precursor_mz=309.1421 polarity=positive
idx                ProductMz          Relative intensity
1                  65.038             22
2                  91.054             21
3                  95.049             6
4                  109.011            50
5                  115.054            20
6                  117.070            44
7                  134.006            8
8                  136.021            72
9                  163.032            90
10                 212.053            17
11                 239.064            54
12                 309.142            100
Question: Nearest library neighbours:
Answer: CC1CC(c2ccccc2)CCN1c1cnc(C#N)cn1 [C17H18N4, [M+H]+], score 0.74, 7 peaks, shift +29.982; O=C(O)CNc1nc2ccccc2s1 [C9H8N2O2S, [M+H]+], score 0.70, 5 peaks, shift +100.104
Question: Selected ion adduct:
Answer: [M+H]+
Question: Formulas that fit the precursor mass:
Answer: C19H20N2S (+0.3 ppm), C11H21F5N2S (+0.9 ppm), C16H21FN2OS (-3.4 ppm); 16 CHNOPSFCl formulas within 5 ppm
Question: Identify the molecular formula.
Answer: C19H20N2S
Question: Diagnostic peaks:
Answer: 91.054 = benzyl/tropylium
Question: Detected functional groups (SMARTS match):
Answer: aniline nitrogen, thioether, benzene ring
Question: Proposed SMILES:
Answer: CC(C)C1CN2C(=NC1c1ccccc1)Sc1ccccc12
Question: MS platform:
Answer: Orbitrap ID-X, MSn scans merged into one pseudo-MS2
Question: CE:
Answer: NCE 20/40/45/60 merged
